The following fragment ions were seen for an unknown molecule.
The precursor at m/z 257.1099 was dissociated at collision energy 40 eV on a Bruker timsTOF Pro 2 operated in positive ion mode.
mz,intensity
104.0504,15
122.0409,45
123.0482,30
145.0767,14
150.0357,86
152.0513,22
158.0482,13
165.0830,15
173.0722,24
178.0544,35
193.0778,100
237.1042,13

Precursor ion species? [M+H]+. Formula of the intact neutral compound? C12H14F2N2O2. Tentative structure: c1(C(C)(F)F)ccc(C(=O)NC2CC(O)C2)cn1. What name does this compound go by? 6-(1,1-difluoroethyl)-N-[(1s,3s)-3-hydroxycyclobutyl]pyridine-3-carboxamide.
